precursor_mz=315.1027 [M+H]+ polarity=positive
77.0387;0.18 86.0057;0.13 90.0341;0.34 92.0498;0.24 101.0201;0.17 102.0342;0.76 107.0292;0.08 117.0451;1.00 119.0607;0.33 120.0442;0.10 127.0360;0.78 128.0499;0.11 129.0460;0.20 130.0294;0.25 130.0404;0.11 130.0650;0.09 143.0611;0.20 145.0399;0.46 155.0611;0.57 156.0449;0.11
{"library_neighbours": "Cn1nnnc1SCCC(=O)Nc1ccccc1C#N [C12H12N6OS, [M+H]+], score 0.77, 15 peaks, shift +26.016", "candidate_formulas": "C14H14N6OS (+1.4 ppm), C12H19N4O2PS (-3.9 ppm), C16H23ClS2 (+7.8 ppm), C16H12F2N4O (-7.9 ppm); 60 CHNOPSFCl formulas within 10 ppm", "formula": "C14H14N6OS", "precursor_ion": "C14H15N6OS+", "diagnostic_ions": "77.0387 = phenyl", "rdbe": "11", "groups": "amide, nitrile, thioether, benzene ring", "smiles": "N#Cc1ccccc1NC(=O)CCSc1nnnn1C1CC1", "instrument": "Bruker timsTOF Pro 2", "collision_energy": "60 eV", "ccs": "164.5"}
